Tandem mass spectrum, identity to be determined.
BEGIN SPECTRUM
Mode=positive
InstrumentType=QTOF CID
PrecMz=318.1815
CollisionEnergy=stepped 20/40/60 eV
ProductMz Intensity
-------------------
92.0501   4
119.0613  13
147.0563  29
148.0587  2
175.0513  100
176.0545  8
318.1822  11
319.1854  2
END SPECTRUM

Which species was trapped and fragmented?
[M+H]+
Write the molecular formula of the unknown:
C17H23N3O3
What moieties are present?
amide; benzene ring; piperidine; imidazole
Structure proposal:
CCOCC1CCCN(C(=O)c2ccc3c(c2)[nH]c(=O)n3C)C1
